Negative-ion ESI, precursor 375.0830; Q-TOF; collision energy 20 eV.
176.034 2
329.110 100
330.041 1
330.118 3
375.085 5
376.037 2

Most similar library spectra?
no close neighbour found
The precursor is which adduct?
[M-H]-
Write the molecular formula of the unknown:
C15H18F2N2O5S
Deduced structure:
CNC(=O)CC1CS(=O)(=O)CCN1Cc1cccc2c1OC(F)(F)O2
